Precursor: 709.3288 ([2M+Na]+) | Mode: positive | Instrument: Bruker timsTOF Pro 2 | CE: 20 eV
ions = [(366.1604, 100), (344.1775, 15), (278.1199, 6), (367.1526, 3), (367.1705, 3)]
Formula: C19H22FN3O2
